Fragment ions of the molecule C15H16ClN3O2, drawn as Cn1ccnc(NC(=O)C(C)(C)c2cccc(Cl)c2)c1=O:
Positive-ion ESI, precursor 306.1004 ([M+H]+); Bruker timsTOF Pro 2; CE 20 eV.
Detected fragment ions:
      M/Z    RA [%]       ion
  306.101        12 C15H17ClN3O2+
  153.047       100  C9H10Cl+
  126.067        24  C5H8N3O+
  125.016         3   C7H6Cl+
Ion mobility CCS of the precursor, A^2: 171.6
